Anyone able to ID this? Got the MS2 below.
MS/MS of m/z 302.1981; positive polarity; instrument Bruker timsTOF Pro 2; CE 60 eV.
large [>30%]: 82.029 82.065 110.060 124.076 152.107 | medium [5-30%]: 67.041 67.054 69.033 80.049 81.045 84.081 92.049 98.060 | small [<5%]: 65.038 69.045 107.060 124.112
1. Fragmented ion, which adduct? [M+H]+
2. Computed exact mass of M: 301.1903
3. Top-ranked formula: C16H23N5O
4. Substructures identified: amide, piperidine, imidazole, pyrazole
5. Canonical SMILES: Cc1nccn1CCCC(=O)N1CCCC(n2cccn2)C1
6. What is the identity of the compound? 4-(2-methyl-1H-imidazol-1-yl)-1-[3-(1H-pyrazol-1-yl)piperidin-1-yl]butan-1-one
